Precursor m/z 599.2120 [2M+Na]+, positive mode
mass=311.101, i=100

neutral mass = 288.1110
formula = C15H16N2O4
precursor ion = C30H32N4NaO8+
fragments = 311.101 C15H16N2NaO4+
rdbe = 9
instrument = Bruker timsTOF Pro 2
collision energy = 20/40/60 eV combined
ccs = 230.2
